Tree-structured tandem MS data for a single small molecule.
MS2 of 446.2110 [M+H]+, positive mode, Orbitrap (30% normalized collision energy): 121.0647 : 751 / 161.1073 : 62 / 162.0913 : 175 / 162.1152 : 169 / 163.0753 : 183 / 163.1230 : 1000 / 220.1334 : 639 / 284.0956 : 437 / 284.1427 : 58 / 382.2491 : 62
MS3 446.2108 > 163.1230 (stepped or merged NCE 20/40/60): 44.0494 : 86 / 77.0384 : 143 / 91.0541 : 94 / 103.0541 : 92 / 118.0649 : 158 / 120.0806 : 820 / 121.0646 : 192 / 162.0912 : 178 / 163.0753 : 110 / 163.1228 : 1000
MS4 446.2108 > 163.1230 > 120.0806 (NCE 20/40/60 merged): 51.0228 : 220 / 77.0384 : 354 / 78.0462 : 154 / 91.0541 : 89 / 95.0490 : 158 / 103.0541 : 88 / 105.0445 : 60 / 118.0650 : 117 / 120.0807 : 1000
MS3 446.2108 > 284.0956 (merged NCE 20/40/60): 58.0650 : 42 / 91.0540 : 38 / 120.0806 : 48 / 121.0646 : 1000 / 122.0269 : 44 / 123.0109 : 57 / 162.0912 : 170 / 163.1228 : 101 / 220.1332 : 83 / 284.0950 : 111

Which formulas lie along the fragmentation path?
C23H32N3O4S+ -(C13H17NO4S)-> C10H15N2+ -(C2H5N)-> C8H10N+
C23H32N3O4S+ -(C10H14N2)-> C13H18NO4S+
1. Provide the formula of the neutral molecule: C23H31N3O4S
2. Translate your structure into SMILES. COc1ccc(CCC(=O)NCCCS(=O)(=O)N2CCN(c3ccccc3)CC2)cc1
